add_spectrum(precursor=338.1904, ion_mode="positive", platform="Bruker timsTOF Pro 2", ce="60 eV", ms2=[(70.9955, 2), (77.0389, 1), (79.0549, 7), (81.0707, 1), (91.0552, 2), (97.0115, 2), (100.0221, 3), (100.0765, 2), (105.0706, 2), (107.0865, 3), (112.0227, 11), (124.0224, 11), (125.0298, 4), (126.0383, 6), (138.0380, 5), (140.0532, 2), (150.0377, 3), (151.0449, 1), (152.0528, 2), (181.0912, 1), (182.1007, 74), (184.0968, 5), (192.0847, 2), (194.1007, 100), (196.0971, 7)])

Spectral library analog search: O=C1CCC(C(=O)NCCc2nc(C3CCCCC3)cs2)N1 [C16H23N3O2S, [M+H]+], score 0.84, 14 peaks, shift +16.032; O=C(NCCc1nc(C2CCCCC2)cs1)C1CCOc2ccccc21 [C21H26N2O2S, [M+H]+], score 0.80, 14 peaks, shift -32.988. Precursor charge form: [M+H]+. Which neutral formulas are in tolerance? C17H27N3O2S (+2.2 ppm), C13H27N3O7 (-5.3 ppm), C15H26F3N3S (+9.4 ppm); 30 CHNOPSFCl formulas within 10 ppm. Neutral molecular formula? C17H27N3O2S. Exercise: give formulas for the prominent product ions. 194.1007 C11H16NS+, 182.1007 C10H16NS+, 138.0380 C7H8NS+, 126.0383 C6H8NS+, 125.0298 C6H7NS+, 124.0224 C6H6NS+, 112.0227 C5H6NS+, 100.0221 C4H6NS+. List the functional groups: amide, thiazole. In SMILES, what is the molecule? C1(c2csc(CCNC(=O)C(C)(C)NC(C)=O)n2)CCCCC1.
